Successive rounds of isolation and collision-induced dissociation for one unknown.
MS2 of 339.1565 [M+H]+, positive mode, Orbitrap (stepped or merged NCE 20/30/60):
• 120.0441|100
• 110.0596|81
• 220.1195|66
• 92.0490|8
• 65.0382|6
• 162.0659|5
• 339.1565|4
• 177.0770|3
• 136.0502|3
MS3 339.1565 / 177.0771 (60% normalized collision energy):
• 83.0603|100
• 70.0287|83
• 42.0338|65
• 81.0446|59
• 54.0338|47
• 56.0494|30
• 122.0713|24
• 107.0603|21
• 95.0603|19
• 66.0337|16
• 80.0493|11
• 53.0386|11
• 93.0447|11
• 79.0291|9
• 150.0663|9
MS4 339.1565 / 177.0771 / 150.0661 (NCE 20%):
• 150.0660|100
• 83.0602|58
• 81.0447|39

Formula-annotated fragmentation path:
C17H19N6O2+, minus C9H10N2O gives C8H9N4O+, minus CHN gives C7H8N3O+
Empirical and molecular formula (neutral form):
C17H18N6O2
What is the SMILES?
Cc1noc2ncnc(N3CCN(C(=O)Cc4ccccn4)CC3)c12
